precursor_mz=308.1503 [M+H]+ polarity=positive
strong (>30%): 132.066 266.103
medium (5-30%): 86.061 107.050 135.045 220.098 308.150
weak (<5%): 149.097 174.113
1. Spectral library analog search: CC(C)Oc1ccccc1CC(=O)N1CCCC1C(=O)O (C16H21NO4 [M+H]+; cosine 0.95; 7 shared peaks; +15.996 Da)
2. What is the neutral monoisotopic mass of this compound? 307.1420
3. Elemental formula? C16H21NO5
4. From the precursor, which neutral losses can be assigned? C3H6 (propene) to 266.103
5. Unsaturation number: 7
6. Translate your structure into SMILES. CC(C)Oc1ccccc1CC(=O)N1CCOC(C(=O)O)C1
7. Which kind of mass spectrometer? Bruker timsTOF Pro 2
8. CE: 20 eV
9. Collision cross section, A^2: 169.3
